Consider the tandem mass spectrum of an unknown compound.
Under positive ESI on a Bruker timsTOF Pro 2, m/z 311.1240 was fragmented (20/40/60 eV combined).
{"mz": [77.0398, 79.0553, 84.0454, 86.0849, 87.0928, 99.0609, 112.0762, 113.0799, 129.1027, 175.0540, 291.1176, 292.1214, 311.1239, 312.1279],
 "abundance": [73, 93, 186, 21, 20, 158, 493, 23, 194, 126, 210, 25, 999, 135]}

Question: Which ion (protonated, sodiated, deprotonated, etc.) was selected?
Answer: [M+H]+
Question: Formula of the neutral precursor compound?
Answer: C12H20F2N2O3S
Question: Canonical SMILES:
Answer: C1CCC(F)(F)C1CS(=O)(=O)NC1CC(=O)N(CC)C1
